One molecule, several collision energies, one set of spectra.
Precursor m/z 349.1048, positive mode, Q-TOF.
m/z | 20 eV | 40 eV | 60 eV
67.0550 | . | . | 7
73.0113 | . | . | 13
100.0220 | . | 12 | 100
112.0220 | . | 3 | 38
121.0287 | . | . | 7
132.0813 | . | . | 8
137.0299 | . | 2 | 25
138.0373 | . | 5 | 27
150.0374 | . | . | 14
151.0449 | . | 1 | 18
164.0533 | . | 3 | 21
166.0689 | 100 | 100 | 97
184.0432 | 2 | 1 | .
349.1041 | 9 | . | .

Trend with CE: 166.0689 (C9H12NS+) dominant early, 100.0220 (C4H6NS+) dominant late.
1. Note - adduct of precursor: [M+H]+
2. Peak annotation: 166.0689 C9H12NS+; 164.0533 C9H10NS+; 151.0449 C8H9NS+; 150.0374 C8H8NS+; 138.0373 C7H8NS+; 137.0299 C7H7NS+; 112.0220 C5H6NS+; 100.0220 C4H6NS+
3. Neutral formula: C17H20N2O2S2
4. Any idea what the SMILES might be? Cc1csc(C2(NC(=O)c3ccc(S(C)=O)cc3)CCCC2)n1
